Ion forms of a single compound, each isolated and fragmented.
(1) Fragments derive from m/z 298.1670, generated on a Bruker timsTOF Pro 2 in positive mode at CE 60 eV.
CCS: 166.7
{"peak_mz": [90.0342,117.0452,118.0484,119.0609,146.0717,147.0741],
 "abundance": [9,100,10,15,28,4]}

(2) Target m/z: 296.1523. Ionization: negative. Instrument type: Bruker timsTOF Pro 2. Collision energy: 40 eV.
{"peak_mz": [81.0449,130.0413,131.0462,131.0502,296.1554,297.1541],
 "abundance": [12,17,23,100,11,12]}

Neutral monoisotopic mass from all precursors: 297.1597 from 298.1670 as [M+H]+; 297.1596 from 296.1523 as [M-H]-.
{"formula": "C16H19N5O", "fragments": "from the [M+H]+ precursor, 146.0717 C8H8N3+; 119.0609 C7H7N2+; 117.0452 C7H5N2+; 90.0342 C6H4N+", "name": "N-{[(2R,3S)-2-(1-methyl-1H-pyrazol-5-yl)oxolan-3-yl]methyl}-1H-pyrrolo[2,3-c]pyridin-5-amine", "smiles": "C1(c2ccnn2C)OCCC1CNc1cc2cc[nH]c2cn1"}
